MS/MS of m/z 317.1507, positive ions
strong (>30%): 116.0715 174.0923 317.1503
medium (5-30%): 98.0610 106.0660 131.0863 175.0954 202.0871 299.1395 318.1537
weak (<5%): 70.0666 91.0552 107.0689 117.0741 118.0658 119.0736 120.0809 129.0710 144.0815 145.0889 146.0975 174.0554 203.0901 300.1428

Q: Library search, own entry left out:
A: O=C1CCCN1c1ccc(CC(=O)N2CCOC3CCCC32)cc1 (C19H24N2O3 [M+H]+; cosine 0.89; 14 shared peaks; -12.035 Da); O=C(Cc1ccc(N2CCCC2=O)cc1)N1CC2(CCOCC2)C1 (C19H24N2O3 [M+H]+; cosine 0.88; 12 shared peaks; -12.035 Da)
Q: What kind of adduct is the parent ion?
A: [M+H]+
Q: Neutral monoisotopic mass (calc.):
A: 316.1423
Q: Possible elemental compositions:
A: C17H20N2O4 (+3.5 ppm), C17H21ClN4 (-6.5 ppm), C14H24N2O4S (-7.1 ppm); 46 CHNOPSFCl formulas within 10 ppm
Q: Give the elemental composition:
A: C17H20N2O4
Q: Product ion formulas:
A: 202.0871 C12H12NO2+; 174.0923 C11H12NO+; 116.0715 C5H10NO2+
Q: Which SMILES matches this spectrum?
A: O=C(O)C1CCN(C(=O)Cc2ccc(N3CCCC3=O)cc2)C1
Q: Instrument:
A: Bruker timsTOF Pro 2
Q: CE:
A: stepped 20/40/60 eV
